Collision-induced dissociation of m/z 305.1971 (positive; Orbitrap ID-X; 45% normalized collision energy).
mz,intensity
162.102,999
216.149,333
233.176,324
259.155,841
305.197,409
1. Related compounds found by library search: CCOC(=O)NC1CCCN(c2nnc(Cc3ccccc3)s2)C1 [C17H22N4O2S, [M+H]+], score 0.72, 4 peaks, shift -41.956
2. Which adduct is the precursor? [M+H]+
3. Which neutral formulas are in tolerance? C16H24N4O2 (-0.3 ppm), C15H28O6 (+4.1 ppm), C9H21FN10O (+4.7 ppm); 8 CHNOPSFCl formulas within 5 ppm
4. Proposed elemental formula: C16H24N4O2
5. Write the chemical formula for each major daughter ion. 259.155 C14H19N4O+; 216.149 C13H18N3+; 162.102 C9H12N3+
6. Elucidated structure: CCOC(=O)NC1CCN(c2ncnc3c2CCCC3)CC1
